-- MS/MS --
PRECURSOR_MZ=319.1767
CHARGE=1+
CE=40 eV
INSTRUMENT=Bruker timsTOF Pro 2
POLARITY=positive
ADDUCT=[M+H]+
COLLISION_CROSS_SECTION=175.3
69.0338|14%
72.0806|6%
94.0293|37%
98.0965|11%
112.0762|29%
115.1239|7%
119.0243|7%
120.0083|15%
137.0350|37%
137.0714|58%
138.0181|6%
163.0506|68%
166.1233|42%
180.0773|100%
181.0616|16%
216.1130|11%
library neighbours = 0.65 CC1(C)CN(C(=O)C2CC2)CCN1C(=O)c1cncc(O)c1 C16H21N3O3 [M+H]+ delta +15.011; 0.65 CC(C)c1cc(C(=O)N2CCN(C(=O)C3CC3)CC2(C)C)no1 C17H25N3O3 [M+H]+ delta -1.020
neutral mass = 318.1692
formula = C16H22N4O3
fragments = 180.0773 C8H10N3O2+; 166.1233 C10H16NO+; 163.0506 C8H7N2O2+; 137.0714 C7H9N2O+; 137.0350 C6H5N2O2+; 120.0083 C6H2NO2+; 112.0762 C6H10NO+; 94.0293 C5H4NO+
smiles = CC1(C)CN(C(=O)C2CC2)CCN1C(=O)c1cc(C(N)=O)c[nH]1
